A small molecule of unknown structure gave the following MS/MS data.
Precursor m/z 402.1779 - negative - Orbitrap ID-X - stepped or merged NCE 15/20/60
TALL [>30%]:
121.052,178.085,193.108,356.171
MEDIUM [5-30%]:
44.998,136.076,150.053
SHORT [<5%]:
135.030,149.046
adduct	[M+HCOO]-
formula	C18H23N5O3
smiles	COc1ccc(NC(=O)Nc2cnc(OC)nc2N2CCCC2)c(C)c1
